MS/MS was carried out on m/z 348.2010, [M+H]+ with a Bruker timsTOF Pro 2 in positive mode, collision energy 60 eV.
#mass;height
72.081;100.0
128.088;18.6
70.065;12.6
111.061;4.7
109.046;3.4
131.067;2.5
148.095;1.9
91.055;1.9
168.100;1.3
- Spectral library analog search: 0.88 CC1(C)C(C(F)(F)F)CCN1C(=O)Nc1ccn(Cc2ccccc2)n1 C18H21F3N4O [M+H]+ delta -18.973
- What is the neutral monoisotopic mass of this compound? 347.1933
- Formula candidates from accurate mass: C15H24F3N5O (+1.2 ppm), C17H30FNO3S (+2.0 ppm), C15H27F2N5S (-5.2 ppm), C20H29NO2S (+5.3 ppm), C9H27ClFN9O2 (-6.6 ppm); 25 CHNOPSFCl formulas within 10 ppm
- What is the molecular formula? C15H24F3N5O
- Fragment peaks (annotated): 128.088 C7H11FN+; 111.061 C7H8F+; 72.081 C4H10N+; 70.065 C4H8N+
- So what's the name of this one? N-{1-[2-(dimethylamino)ethyl]-1H-pyrazol-3-yl}-2,2-dimethyl-3-(trifluoromethyl)pyrrolidine-1-carboxamide
- Annotated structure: CN(C)CCn1ccc(NC(=O)N2CCC(C(F)(F)F)C2(C)C)n1
